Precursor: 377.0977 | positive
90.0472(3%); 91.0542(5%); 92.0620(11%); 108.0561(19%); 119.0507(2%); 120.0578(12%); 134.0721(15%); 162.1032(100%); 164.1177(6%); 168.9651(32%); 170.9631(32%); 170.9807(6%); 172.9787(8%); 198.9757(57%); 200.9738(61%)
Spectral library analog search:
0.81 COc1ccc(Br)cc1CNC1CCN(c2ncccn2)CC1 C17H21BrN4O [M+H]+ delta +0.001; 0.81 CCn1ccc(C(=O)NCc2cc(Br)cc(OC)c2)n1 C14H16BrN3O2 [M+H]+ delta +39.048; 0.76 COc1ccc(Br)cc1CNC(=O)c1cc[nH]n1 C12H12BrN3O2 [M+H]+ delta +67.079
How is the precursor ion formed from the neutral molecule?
[M+H]+
Calculate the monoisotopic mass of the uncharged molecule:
376.0899
Identify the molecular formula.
C17H21BrN4O
Report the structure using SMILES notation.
n1ncccc1N1CCCC(NCc2cc(Br)ccc2OC)C1
Name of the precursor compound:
N-[(5-bromo-2-methoxyphenyl)methyl]-1-(pyridazin-3-yl)piperidin-3-amine
MS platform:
Bruker timsTOF Pro 2
Which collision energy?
40 eV
CCS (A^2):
178.9
